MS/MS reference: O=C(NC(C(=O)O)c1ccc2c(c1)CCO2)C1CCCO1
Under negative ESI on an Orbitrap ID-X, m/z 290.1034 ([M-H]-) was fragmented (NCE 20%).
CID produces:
41.9981 29, 216.1025 89, 218.0817 539, 246.1130 999, 290.1035 23
